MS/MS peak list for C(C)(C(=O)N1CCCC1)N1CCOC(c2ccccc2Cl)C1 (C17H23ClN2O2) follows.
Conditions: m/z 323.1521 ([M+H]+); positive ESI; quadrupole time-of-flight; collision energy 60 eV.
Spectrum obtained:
S (above 30% of base peak):
144.0806; 139.0314; 130.0655; 125.0160; 103.0545
M (5-30%):
224.0825; 180.0582; 128.0635; 127.0537; 117.0705; 115.0536; 70.0656
Ion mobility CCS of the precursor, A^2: 174.7
